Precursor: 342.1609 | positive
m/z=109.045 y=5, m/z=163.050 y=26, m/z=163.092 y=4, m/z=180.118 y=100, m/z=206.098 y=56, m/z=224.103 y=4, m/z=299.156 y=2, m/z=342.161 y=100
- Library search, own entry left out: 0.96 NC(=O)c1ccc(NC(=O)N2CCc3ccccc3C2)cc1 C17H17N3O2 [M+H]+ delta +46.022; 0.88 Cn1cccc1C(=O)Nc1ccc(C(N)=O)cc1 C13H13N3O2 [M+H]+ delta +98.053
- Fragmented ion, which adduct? [M+H]+
- Monoisotopic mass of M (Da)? 341.1540
- Which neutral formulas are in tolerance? C19H20FN3O2 (-1.0 ppm), C10H22F2N7O2P (-1.3 ppm), C12H17F2N9O (+3.5 ppm); 24 CHNOPSFCl formulas within 5 ppm
- What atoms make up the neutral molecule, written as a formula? C19H20FN3O2
- Precursor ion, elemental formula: C19H21FN3O2+
- Note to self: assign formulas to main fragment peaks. 206.098 C12H13FNO+; 180.118 C11H15FN+; 163.050 C8H7N2O2+
- Which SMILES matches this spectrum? NC(=O)c1ccc(NC(=O)N2CCCC2Cc2ccc(F)cc2)cc1
- Which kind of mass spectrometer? Orbitrap ID-X
- Which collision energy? NCE 20%
